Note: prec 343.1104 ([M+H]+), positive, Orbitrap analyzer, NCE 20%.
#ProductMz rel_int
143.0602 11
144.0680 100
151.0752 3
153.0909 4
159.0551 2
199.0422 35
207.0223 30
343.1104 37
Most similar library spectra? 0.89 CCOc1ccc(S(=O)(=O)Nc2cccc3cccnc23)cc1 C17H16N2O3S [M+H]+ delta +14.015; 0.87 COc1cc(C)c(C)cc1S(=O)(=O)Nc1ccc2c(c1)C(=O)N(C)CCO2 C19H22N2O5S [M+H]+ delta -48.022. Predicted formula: C18H18N2O3S. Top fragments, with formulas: 207.0223 C9H7N2O2S+; 199.0422 C9H11O3S+; 144.0680 C9H8N2+; 143.0602 C9H7N2+. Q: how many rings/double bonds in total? 11. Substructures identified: aniline nitrogen; sulfonamide; benzene ring; pyridine. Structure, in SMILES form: CCOc1cc(C)ccc1S(=O)(=O)Nc1cccc2cccnc12.
